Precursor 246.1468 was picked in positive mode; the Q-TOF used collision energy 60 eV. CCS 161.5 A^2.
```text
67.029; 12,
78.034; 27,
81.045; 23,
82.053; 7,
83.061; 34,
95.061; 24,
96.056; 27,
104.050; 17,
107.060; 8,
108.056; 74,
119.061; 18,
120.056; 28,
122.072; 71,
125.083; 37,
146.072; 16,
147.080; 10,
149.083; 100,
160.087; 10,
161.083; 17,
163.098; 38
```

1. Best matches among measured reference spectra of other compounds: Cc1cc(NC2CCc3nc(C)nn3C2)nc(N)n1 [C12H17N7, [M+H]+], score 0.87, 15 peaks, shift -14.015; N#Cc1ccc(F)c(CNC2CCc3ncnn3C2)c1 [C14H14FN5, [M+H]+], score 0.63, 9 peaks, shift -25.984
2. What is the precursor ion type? [M+H]+
3. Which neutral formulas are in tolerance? C11H15N7 (+2.6 ppm), C10H19F4NO (-3.1 ppm), C15H19NO2 (-8.4 ppm); 7 CHNOPSFCl formulas within 10 ppm
4. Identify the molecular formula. C11H15N7
5. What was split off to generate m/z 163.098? C3H5N3
6. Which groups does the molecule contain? pyrimidine
7. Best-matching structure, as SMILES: Cc1cc(NC2CCc3ncnn3C2)nc(N)n1
8. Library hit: 6-methyl-N4-{5H,6H,7H,8H-[1,2,4]triazolo[1,5-a]pyridin-6-yl}pyrimidine-2,4-diamine
